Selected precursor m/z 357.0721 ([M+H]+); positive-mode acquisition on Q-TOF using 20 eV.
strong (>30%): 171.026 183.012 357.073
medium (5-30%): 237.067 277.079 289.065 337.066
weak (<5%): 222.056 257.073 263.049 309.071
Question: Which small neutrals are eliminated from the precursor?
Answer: FH (hydrogen fluoride) to 337.066
Question: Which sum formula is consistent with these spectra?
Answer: C15H14F2N2O4S
Question: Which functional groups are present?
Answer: amide, aniline nitrogen, sulfonamide, benzene ring
Question: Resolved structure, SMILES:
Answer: c1c(OC(F)F)cccc1C(=O)Nc1ccc(NS(C)(=O)=O)cc1
Question: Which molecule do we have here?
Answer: 3-(difluoromethoxy)-N-(4-methanesulfonamidophenyl)benzamide
